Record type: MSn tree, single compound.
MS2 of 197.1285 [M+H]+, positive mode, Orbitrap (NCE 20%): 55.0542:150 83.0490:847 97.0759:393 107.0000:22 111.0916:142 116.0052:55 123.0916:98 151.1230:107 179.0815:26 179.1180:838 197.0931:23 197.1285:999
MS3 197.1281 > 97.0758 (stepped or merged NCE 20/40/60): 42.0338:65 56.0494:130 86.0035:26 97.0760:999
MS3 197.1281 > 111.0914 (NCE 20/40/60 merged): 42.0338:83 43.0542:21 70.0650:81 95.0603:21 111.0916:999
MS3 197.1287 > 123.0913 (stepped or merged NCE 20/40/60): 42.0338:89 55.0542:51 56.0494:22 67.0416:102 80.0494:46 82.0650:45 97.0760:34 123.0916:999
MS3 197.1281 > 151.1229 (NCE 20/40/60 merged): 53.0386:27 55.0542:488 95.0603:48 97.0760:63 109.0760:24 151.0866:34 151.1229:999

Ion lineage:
C10H17N2O2+ -(C5H8O2)-> C5H9N2+
C10H17N2O2+ -(C4H6O2)-> C6H11N2+
C10H17N2O2+ -(C3H6O2)-> C7H11N2+
C10H17N2O2+ -(CH2O2)-> C9H15N2+
Question: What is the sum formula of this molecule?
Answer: C10H16N2O2
Question: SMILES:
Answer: Cc1cc(C)n(C(C)C(C)C(=O)O)n1
